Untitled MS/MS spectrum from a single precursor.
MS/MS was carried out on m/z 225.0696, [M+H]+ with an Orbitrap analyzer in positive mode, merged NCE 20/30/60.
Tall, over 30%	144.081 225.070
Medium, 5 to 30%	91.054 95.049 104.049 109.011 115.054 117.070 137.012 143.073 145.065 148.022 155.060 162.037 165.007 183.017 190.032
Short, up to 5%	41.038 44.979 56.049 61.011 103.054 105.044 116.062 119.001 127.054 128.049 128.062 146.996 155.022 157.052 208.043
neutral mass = 224.0619
precursor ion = C10H13N2O2S+
fragments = 162.037 C9H8NS+, 148.022 C8H6NS+, 144.081 C10H10N+, 143.073 C10H9N+, 115.054 C9H7+
formula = C10H12N2O2S
rdbe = 6
groups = aniline nitrogen, sulfonamide, benzene ring, pyrrolidine
smiles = O=S1(=O)NC2CCCN2c2ccccc21
